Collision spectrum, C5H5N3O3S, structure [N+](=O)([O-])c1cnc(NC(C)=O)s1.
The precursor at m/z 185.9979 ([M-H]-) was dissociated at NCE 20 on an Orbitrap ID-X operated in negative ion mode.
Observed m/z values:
138.997, Intensität 100.0; 185.997, Intensität 18.6; 113.989, Intensität 17.4; 155.999, Intensität 7.5; 95.978, Intensität 6.6;
57.975, Intensität 4.6; 112.981, Intensität 3.8; 45.993, Intensität 2.9
